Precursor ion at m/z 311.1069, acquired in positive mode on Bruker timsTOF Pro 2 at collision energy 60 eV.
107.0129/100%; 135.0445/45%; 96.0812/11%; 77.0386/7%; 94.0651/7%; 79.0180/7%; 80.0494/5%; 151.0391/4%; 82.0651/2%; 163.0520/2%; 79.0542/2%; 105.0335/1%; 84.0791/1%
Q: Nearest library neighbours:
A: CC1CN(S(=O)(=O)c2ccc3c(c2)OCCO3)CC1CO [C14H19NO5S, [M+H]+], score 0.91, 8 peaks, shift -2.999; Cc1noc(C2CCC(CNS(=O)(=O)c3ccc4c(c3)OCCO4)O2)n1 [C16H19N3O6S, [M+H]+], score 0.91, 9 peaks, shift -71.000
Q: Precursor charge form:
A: [M+H]+
Q: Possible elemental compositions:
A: C12H12F2N6O2 (+2.1 ppm), C14H18N2O4S (+2.9 ppm), C13H23ClO4S (-3.0 ppm), C12H20F2N2OS2 (+3.6 ppm), C15H19FN2S2 (+7.3 ppm); 55 CHNOPSFCl formulas within 10 ppm
Q: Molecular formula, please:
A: C14H18N2O4S
Q: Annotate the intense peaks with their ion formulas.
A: 135.0445 C8H7O2+; 107.0129 C6H3O2+; 96.0812 C6H10N+; 94.0651 C6H8N+; 77.0386 C6H5+
Q: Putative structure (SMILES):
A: O=S(=O)(c1ccc2c(c1)OCCO2)N1CC2CNCCC21
